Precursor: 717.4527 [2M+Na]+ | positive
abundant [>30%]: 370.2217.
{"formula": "C18H29N5O2", "precursor_ion": "C36H58N10NaO4+", "instrument": "Bruker timsTOF Pro 2", "collision_energy": "20 eV", "ccs": "271.6"}
